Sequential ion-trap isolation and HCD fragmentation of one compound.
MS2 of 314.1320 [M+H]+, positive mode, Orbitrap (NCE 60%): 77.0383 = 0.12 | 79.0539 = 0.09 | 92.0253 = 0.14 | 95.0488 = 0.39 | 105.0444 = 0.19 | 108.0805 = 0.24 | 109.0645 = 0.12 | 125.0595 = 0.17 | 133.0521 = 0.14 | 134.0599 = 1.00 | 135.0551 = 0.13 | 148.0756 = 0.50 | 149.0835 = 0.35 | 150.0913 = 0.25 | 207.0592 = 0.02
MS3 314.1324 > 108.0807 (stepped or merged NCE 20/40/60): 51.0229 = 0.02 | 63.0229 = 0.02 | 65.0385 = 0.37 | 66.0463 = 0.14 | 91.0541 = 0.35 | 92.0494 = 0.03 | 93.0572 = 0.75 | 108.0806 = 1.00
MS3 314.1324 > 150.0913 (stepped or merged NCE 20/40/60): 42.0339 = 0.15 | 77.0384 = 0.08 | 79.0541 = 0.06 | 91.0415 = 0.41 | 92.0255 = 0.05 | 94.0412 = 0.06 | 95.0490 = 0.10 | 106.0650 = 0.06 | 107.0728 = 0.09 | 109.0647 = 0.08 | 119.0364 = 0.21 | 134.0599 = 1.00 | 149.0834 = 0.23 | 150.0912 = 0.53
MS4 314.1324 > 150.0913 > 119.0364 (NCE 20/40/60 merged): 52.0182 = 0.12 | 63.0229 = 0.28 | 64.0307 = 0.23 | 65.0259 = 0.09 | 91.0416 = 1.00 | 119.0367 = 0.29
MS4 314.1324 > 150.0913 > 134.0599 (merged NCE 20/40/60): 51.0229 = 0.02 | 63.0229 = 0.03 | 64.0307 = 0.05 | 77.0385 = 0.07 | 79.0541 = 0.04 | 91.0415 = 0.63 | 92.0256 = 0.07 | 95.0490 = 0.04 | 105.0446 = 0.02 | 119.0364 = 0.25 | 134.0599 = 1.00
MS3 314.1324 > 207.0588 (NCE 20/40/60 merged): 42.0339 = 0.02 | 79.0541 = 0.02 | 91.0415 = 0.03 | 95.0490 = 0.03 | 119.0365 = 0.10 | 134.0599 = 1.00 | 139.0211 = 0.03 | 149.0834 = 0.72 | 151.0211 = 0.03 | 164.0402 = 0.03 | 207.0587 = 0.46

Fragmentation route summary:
C17H20N3OS+ -(C10H10N2OS)-> C7H10N+
C17H20N3OS+ -(C8H8N2S)-> C9H12NO+ -(C2H7)-> C7H5NO+
C17H20N3OS+ -(C8H8N2S)-> C9H12NO+ -(CH4)-> C8H8NO+
C17H20N3OS+ -(C7H9N)-> C10H11N2OS+
Formula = C17H19N3OS
Smiles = COc1ccc(C(C)=NNC(=S)Nc2cccc(C)c2)cc1
